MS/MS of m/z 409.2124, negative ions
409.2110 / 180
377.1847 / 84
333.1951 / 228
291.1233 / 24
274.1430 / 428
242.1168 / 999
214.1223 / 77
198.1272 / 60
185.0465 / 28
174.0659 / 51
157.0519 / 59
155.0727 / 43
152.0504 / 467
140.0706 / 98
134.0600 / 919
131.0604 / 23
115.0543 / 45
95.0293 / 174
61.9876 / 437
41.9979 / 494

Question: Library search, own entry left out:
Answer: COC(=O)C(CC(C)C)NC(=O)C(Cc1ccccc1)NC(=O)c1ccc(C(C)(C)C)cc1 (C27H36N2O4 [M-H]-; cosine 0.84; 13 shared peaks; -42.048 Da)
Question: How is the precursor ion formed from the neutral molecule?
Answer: [M-H]-
Question: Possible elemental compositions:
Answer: C14H32Cl2N10 (+2.0 ppm), C24H30N2O4 (-2.1 ppm), C21H40Cl2OS (+4.8 ppm); 40 CHNOPSFCl formulas within 5 ppm
Question: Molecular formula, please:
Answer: C24H30N2O4
Question: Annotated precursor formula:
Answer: C24H29N2O4-
Question: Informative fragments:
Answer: 41.9979 = cyanate
Question: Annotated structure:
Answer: COC(=O)C(CC(C)C)NC(=O)C(Cc1ccccc1)NC(=O)c1ccc(C)cc1
Question: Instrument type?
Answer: Orbitrap ID-X
Question: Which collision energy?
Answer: NCE 20/30/60 merged
